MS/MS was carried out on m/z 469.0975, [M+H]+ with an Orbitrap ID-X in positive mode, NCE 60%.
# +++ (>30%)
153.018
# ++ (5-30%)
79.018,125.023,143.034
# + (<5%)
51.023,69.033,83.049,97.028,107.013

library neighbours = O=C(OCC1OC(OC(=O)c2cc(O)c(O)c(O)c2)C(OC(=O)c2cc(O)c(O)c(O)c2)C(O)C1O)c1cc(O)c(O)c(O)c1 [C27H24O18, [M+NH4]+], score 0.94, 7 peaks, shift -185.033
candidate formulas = C20H20O13 (-0.4 ppm), C16H16F4N4O8 (-0.4 ppm), C16H19ClF6N2O5 (+3.3 ppm), C11H18F5N8O3PS (+4.7 ppm); 217 CHNOPSFCl formulas within 5 ppm
formula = C20H20O13
smiles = O=C(OCC1OCC(OC(=O)c2cc(O)c(O)c(O)c2)C(O)C1O)c1cc(O)c(O)c(O)c1
name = Ginnalin a
reported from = Acer rubrum, Acer tataricum, Acer pycnanthum
